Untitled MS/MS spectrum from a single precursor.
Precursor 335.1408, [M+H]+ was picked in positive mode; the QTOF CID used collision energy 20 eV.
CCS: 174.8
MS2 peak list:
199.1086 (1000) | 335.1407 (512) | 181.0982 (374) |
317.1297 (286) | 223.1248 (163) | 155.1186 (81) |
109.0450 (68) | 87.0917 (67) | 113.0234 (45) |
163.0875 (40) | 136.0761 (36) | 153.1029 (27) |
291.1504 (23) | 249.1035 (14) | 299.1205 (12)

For [M+H]+ the neutral molecule weighs 335.1408 - 1.0073 = 334.1335.
formula_candidates=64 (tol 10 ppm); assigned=C17H19FN2O4; error=+1.9 ppm; rdbe=9
Fragment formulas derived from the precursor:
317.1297 C17H18FN2O3+, loss of water (H2O)
223.1248 C12H16FN2O+, loss of C5H4O3
155.1186 C8H15N2O+, loss of C9H5FO3
136.0761 C8H10NO+, loss of C9H10FNO3
113.0234 C5H5O3+, loss of C12H15FN2O
109.0450 C7H6F+, loss of C10H14N2O4; fluorobenzyl
87.0917 C4H11N2+, loss of C13H9FO4
Solution: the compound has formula C17H19FN2O4 and SMILES O=C(Cc1ccccc1F)N1CCN(C(=O)C2(C(=O)O)CC2)CC1.
